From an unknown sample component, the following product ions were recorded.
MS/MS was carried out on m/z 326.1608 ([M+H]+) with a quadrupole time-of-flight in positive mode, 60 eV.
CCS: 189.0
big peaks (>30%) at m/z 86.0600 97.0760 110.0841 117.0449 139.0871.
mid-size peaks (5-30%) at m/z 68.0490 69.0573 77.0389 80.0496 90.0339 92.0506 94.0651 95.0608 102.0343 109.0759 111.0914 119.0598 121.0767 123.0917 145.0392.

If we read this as [M+H]+, the neutral should be 326.1608 - 1.0073 = 325.1535 Da.
Q: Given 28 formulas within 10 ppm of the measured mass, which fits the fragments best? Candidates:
C17H19N5O2 -1.1 ppm, 100%
C14H20FN5O3 -4.6 ppm, 100%
C15H24N3O3P -6.2 ppm, 100%
C16H24ClN3O2 -6.7 ppm, 99%
Tied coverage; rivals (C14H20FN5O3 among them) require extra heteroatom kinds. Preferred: C17H19N5O2, -1.1 ppm, RDBE 11.
Reading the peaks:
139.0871 C7H11N2O+, loss of C10H9N3O
123.0917 C7H11N2+, loss of C10H9N3O2
117.0449 C7H5N2+, loss of C10H15N3O2
110.0841 C6H10N2+, loss of C11H10N3O2
109.0759 C6H9N2+, loss of C11H11N3O2
102.0343 C7H4N+, loss of C10H16N4O2
97.0760 C5H9N2+, loss of C12H11N3O2
94.0651 C6H8N+, loss of C11H12N4O2
86.0600 C4H8NO+, loss of C13H12N4O
So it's Cc1n[nH]c(C)c1C1COCCN1C(=O)Nc1ccc(C#N)cc1, which fits C17H19N5O2.
